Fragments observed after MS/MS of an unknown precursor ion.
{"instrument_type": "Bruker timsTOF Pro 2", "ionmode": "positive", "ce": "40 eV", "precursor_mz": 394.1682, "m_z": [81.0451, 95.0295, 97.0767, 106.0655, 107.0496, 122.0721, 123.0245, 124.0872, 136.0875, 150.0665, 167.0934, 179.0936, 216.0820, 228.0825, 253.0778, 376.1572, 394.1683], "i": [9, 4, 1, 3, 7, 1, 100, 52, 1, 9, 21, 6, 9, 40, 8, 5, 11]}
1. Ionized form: [M+H]+
2. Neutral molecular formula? C21H20FN5O2
3. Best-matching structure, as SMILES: O=C(Nc1ccc(CNC(=O)N2CCn3cncc3C2)cc1)c1ccc(F)cc1
